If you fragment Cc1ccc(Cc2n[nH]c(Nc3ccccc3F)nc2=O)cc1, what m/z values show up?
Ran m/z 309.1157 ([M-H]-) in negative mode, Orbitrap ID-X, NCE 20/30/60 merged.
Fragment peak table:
41.998	3
117.046	8
130.066	3
131.049	4
135.037	47
156.045	2
158.036	100
231.093	3
233.109	6
289.110	84
309.115	92
